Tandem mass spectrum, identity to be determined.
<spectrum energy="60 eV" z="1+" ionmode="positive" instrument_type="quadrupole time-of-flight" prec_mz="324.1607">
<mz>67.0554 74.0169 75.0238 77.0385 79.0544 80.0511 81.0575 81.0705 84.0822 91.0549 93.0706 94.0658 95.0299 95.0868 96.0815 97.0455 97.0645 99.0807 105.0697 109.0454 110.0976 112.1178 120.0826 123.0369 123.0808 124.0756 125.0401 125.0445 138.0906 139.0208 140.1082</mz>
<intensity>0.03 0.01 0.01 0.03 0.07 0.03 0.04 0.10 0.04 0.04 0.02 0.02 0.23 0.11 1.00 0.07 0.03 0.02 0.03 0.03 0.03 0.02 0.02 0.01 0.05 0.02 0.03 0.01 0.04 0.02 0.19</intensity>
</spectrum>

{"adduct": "[M+H]+", "formula": "C17H22FNO4", "groups": "carboxylic acid, amide, benzene ring, piperidine, aryl fluoride", "smiles": "O=C(O)CCC1CCCN(C(=O)CCOc2ccc(F)cc2)C1"}
